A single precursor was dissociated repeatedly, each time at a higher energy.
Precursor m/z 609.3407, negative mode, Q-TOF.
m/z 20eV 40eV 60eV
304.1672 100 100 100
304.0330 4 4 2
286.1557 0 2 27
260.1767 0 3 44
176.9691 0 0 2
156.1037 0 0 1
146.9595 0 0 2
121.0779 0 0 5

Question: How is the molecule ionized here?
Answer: [2M-H]-
Question: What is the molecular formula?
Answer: C16H23N3O3
Question: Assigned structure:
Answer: O=C(O)CCC1CCCN(C(=O)c2n[nH]c3c2CCCC3)C1
